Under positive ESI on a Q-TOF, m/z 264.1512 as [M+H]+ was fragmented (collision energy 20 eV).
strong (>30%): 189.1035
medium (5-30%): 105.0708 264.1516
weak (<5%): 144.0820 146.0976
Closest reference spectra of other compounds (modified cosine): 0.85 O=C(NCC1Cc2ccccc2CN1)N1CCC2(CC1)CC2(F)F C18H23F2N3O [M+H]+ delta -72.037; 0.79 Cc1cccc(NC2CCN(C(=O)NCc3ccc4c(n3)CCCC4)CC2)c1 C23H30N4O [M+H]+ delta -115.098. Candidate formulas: C16H22ClN (-0.6 ppm), C14H18FN3O (+2.0 ppm), C12H23FNO2P (-4.3 ppm), C9H21N5O2S (+8.8 ppm); 10 CHNOPSFCl formulas within 10 ppm. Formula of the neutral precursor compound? C14H18FN3O. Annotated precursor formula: C14H19FN3O+. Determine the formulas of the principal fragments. 189.1035 C11H13N2O+. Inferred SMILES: O=C(NCC1Cc2ccccc2CN1)N1CC(F)C1.
